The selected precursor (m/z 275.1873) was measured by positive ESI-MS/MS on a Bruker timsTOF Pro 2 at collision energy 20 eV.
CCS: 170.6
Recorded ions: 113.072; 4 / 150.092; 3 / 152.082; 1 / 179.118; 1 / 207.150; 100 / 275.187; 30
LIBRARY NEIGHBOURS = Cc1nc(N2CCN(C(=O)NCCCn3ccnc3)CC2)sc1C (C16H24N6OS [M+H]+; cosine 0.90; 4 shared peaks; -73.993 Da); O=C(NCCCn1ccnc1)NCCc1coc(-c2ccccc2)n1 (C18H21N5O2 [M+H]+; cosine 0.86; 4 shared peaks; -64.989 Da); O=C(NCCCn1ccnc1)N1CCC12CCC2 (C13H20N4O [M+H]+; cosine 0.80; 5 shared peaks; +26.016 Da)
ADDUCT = [M+H]+
FORMULA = C15H22N4O
SMILES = O=C(NCCCn1ccnc1)N1CC2C3CCC(C3)C21
NAME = N-[3-(1H-imidazol-1-yl)propyl]-3-azatricyclo[4.2.1.0,2,5]nonane-3-carboxamide
